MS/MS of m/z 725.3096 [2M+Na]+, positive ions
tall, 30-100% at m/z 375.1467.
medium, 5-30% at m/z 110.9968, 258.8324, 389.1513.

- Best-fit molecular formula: C17H25N3O3S
- Can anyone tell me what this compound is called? 1-[4-({3-[(methylamino)methyl]piperidin-1-yl}sulfonyl)phenyl]pyrrolidin-2-one
- Write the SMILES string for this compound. CNCC1CCCN(S(=O)(=O)c2ccc(N3CCCC3=O)cc2)C1
- Which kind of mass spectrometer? Bruker timsTOF Pro 2
- Energy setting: 40 eV
- CCS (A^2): 270.3
